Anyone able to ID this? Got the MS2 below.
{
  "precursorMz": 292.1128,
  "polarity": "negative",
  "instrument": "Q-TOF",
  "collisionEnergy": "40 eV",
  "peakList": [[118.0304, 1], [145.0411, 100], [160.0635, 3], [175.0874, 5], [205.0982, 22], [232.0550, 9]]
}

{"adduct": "[M-H]-", "formula": "C14H19N3O2S", "smiles": "CCc1nsc(NC(CCO)c2ccc(OC)cc2)n1"}
